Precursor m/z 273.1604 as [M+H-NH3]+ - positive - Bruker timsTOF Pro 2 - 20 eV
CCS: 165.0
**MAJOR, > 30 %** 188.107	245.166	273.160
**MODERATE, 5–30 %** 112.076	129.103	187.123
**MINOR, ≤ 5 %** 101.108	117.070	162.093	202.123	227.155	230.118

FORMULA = C16H23N3O2
SMILES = CC1(C)C(=O)NCCN1C(=O)CCC(N)c1ccccc1
